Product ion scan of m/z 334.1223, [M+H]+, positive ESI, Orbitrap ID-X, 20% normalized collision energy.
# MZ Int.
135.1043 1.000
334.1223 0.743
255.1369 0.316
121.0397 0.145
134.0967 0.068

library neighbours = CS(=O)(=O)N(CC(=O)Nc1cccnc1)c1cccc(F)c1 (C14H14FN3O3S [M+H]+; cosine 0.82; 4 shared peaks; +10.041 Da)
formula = C16H19N3O3S
precursor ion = C16H20N3O3S+
fragments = 255.1369 C15H17N3O+; 135.1043 C9H13N+; 134.0967 C9H12N+; 121.0397 C6H5N2O+
groups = amide, aniline nitrogen, sulfonamide, benzene ring, pyridine
smiles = Cc1ccc(C)c(N(CC(=O)Nc2cccnc2)S(C)(=O)=O)c1
